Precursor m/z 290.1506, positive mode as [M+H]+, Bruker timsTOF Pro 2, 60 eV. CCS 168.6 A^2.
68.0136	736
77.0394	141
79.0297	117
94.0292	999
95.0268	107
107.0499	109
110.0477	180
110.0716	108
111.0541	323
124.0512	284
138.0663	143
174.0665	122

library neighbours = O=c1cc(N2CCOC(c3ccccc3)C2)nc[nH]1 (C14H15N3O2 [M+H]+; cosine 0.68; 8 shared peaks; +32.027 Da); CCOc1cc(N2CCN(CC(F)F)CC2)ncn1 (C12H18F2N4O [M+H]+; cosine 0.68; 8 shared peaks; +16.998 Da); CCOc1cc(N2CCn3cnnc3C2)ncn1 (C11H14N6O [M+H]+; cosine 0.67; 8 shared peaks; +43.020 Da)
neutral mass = 289.1426
formula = C15H19N3O3
fragments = 124.0512 C5H6N3O+; 111.0541 C5H7N2O+; 94.0292 C5H4NO+
rdbe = 8
smiles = CCOc1cc(N2CCOC(c3ccc(C)o3)C2)ncn1
